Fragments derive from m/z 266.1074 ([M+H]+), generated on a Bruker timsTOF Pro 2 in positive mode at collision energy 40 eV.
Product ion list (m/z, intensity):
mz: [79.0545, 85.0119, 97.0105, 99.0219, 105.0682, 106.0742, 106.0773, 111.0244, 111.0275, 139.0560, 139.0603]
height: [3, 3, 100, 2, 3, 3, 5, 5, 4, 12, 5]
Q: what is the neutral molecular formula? C11H15N5OS
In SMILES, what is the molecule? CC(C)C(NC(=O)Cn1cnnn1)c1cccs1
